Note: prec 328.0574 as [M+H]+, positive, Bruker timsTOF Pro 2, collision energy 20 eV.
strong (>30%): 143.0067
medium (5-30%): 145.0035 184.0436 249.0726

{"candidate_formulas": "C15H15ClFNO2S (+1.6 ppm), C10H7F2N7O4 (-8.1 ppm), C12H19ClFNO2S2 (-8.7 ppm); 88 CHNOPSFCl formulas within 10 ppm", "formula": "C15H15ClFNO2S", "fragments": "184.0436 C8H10NO2S+, 143.0067 C7H5ClF+", "smiles": "Cc1ccc(NCc2ccc(Cl)c(F)c2)cc1S(C)(=O)=O"}
